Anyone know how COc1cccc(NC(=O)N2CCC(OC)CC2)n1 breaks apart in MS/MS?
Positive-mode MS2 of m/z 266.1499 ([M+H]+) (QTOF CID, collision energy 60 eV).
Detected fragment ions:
# mass;intensity;annotation
80.0375;0.10;C4H4N2+
84.0811;0.12;C5H10N+
91.0297;0.78;C5H3N2+
93.0218;1.00;C5H3NO+
108.0328;0.22;C5H4N2O+
108.0452;0.89;C6H6NO+
119.0250;0.33;C6H3N2O+
151.0508;0.16;C7H7N2O2+
